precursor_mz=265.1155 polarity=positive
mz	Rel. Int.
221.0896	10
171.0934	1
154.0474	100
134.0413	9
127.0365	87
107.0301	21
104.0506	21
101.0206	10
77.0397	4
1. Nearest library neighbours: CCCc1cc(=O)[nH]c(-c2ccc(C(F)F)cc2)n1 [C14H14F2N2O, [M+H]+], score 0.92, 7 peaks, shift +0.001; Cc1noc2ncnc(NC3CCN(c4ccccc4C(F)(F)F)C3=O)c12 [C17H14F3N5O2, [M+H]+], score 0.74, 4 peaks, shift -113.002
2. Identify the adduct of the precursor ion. [M+H]+
3. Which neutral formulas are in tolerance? C14H14F2N2O (+3.0 ppm), C8H16N4O6 (+4.7 ppm), C17H13FN2 (+7.4 ppm); 20 CHNOPSFCl formulas within 10 ppm
4. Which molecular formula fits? C14H14F2N2O
5. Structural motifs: benzene ring, pyrimidine
6. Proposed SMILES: CCc1nc(-c2ccc(C(F)F)cc2)[nH]c(=O)c1C
7. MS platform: Bruker timsTOF Pro 2
8. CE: 60 eV
9. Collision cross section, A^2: 160.1
